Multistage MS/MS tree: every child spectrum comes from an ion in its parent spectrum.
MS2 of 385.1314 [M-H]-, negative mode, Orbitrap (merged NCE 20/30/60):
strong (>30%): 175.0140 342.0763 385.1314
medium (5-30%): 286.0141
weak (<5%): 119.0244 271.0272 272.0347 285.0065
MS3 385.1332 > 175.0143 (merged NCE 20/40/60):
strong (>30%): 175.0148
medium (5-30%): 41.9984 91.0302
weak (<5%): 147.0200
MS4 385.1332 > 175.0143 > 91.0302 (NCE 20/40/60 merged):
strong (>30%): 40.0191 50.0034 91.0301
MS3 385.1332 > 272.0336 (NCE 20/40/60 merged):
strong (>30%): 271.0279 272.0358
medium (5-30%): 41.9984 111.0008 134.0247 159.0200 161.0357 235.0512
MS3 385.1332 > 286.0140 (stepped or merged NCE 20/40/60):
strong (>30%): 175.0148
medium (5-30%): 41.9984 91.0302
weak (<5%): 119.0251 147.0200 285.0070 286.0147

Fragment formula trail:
C21H22ClN2O3- -(C7H15)-> C14H7ClN2O3-
Question: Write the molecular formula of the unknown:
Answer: C21H23ClN2O3
Question: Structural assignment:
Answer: c1cc(NC(=O)c2ccc(Cl)cc2)cc2c1OCC(C)(C)C(=O)N2CCC
